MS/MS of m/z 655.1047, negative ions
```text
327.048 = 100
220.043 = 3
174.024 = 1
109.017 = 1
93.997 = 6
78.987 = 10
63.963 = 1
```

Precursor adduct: [2M-H]-. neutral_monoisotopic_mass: 328.0551. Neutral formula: C13H16N2O4S2. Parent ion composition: C26H31N4O8S4-. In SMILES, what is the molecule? c1cc(C(=O)NCc2ccc(C)s2)oc1CNS(C)(=O)=O. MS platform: Bruker timsTOF Pro 2. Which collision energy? 20/40/60 eV combined. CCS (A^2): 238.0.
